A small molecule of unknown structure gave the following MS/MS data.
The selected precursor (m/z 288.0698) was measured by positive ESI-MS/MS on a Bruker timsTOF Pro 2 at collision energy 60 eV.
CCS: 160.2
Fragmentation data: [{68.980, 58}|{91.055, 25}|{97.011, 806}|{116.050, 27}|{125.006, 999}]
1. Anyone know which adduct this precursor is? [M+H]+
2. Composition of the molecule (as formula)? C15H13NO3S
3. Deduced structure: Cc1cscc1C(=O)N1CC(C(=O)O)c2ccccc21
4. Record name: 1-(4-methylthiophene-3-carbonyl)-2,3-dihydro-1H-indole-3-carboxylic acid
